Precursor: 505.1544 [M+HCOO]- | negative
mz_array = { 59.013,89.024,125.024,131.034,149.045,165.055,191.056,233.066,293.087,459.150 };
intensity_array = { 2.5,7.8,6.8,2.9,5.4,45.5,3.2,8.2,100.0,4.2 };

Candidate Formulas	C21H28F3N2O2PS (+0.2 ppm), C17H25F5N4O3S (-1.2 ppm), C16H28Cl2F2N6O3 (-1.3 ppm), C12H23F3N10O4S (-3.2 ppm), C20H28O12 (-4.1 ppm); 143 CHNOPSFCl formulas within 5 ppm
Formula	C20H28O12
Class	Organic oxygen compounds / Organooxygen compounds
Np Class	Polyketides; Phloroglucinols; Acyl phloroglucinols
Groups	ketone; alcohol; methoxy; glycoside; benzene ring
Smiles	COc1ccc(C(C)=O)c(OC2OC(COC3OCC(O)(CO)C3O)C(O)C(O)C2O)c1
Name	Apiopaeonoside
Reported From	Paeonia suffruticosa
Instrument	Orbitrap ID-X
Collision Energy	20% (normalized)
